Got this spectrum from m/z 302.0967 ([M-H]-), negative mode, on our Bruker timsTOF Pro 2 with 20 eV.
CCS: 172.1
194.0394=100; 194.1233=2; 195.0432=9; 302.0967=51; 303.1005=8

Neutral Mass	303.1041
Candidate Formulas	C15H17N3O2S (-0.6 ppm), C10H18ClN7S (+2.3 ppm), C13H22NO3PS (-6.0 ppm), C20H14FNO (-6.5 ppm), C7H13F4N7O2 (-8.9 ppm); 44 CHNOPSFCl formulas within 10 ppm
Formula	C15H17N3O2S
Smiles	c1cc2nc(CN(C)C(=O)CC3C=CCC3)[nH]c(=O)c2s1
